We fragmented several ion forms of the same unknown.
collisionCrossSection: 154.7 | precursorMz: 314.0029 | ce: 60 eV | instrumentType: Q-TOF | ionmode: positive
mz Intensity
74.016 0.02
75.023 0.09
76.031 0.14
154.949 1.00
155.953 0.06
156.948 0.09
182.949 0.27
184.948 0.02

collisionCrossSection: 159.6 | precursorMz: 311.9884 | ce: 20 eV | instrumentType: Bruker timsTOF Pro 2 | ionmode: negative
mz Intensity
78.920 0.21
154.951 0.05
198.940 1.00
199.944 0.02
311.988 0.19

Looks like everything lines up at 312.9956 from 314.0029 as [M+H]+, 312.9957 from 311.9884 as [M-H]- neutral.
Formula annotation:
C12H12BrNO4
Note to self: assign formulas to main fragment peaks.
from the [M+H]+ precursor, 154.949 C6H4Br+; 76.031 C6H4+; 75.023 C6H3+
Connectivity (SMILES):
O=C(O)C1COCCN1C(=O)c1ccccc1Br
Name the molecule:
4-(2-bromobenzoyl)morpholine-3-carboxylic acid
